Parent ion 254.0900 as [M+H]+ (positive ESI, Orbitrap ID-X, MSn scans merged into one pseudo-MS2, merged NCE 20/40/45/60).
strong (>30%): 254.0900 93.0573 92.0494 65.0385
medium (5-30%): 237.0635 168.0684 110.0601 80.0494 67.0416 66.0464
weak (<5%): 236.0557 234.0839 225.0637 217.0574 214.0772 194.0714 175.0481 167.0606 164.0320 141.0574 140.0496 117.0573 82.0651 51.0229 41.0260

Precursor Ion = C12H11F3N3+
Fragments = 237.0635 C12H8F3N2+, 93.0573 C6H7N+, 92.0494 C6H6N+
Formula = C12H10F3N3
Rdbe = 8
Groups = pyridine, trifluoromethyl
Smiles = C(F)(F)(F)c1ccnc(NCc2cccnc2)c1
